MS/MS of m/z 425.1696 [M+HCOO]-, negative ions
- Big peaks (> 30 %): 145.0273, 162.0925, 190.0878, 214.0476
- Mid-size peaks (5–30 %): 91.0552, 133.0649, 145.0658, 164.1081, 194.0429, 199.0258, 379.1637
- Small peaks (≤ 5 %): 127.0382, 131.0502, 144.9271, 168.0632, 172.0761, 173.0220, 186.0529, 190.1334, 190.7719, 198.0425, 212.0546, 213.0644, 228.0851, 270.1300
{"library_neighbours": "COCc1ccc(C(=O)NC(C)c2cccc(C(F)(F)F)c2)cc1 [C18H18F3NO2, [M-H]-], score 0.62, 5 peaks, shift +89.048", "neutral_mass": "380.1712", "formula": "C20H23F3N2O2", "precursor_ion": "C21H24F3N2O4-", "groups": "alcohol; urea; benzene ring; trifluoromethyl", "smiles": "c1(CCC(O)CNC(=O)NC(C)c2ccc(C(F)(F)F)cc2)ccccc1", "instrument": "Bruker timsTOF Pro 2", "collision_energy": "40 eV", "ccs": "200.1"}
